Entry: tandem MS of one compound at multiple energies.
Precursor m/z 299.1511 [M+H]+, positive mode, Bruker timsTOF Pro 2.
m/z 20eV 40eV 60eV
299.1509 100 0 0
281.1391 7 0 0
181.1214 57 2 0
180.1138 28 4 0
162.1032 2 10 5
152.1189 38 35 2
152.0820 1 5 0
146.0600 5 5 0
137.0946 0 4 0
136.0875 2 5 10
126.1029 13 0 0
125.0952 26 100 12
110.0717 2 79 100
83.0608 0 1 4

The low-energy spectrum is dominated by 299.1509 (C16H19N4O2+), the high-energy spectrum by 110.0717 (C5H8N3+).
- For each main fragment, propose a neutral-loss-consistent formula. 180.1138 C9H14N3O+; 152.1189 C8H14N3+; 126.1029 C6H12N3+; 110.0717 C5H8N3+
- Write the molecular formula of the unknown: C16H18N4O2
- Assigned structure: CC(Oc1ccc(C#N)cc1)C(=O)Nc1cc(C(C)C)n[nH]1
- Identify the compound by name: 2-(4-cyanophenoxy)-N-[3-(propan-2-yl)-1H-pyrazol-5-yl]propanamide
